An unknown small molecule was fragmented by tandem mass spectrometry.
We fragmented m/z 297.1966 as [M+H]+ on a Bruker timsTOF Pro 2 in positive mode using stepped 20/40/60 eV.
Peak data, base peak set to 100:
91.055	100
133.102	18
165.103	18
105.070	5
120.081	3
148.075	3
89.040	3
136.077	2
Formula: C19H24N2O
Groups: amide; secondary amine; benzene ring
Smiles: CNC(=O)c1ccc(CNC(c2ccccc2)C(C)C)cc1
